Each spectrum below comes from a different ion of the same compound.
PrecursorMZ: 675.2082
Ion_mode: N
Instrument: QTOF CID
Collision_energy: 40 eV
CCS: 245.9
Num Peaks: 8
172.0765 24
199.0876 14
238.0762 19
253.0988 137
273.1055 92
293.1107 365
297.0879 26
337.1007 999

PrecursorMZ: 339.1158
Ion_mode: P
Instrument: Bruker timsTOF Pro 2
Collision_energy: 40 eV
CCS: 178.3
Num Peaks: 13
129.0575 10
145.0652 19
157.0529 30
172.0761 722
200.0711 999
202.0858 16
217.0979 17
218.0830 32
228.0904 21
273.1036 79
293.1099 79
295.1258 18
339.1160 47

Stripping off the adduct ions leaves 338.1077 from 675.2082 as [2M-H]-, 338.1085 from 339.1158 as [M+H]+.
Anyone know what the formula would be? C16H16F2N2O4. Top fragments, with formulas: from the [M+H]+ precursor, 293.1099 C15H15F2N2O2+, 273.1036 C15H14FN2O2+, 200.0711 C12H10NO2+, 172.0761 C11H10NO+. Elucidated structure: COc1ccc2cc(C(=O)NC(CC(F)F)C(=O)O)c(C)nc2c1.
